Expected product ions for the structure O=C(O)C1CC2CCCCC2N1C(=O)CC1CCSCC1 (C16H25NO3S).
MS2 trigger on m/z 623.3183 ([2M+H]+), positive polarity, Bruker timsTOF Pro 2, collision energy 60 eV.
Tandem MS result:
strong (>30%): 143.053 170.118
medium (5-30%): 99.027 115.058 124.113
weak (<5%): 312.163
